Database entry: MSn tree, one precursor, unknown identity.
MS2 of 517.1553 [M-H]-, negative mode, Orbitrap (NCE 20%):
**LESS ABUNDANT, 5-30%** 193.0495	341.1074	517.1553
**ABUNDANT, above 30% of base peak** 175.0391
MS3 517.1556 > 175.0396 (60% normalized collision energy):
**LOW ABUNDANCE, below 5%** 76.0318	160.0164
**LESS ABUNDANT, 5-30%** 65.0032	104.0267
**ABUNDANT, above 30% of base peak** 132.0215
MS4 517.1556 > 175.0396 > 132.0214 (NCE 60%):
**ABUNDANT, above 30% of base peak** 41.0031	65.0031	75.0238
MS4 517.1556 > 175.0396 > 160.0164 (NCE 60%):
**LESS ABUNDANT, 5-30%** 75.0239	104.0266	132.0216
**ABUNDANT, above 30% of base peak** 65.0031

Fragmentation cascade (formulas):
C22H29O14- -(C12H22O11)-> C10H7O3- -(C2H3O)-> C8H4O2-
C22H29O14- -(C12H22O11)-> C10H7O3- -(CH3)-> C9H4O3-
FORMULA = C22H30O14
CLASS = Cinnamic acids and derivatives / Hydroxycinnamic acids and derivatives
SMILES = COc1cc(C=CC(=O)OC2C(O)C(CO)OC2(CO)OC2OC(CO)C(O)C(O)C2O)ccc1O
NAME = Sibiricose A5
REPORTED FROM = Polygala tenuifolia, Polygala sibirica, Polygala arillata
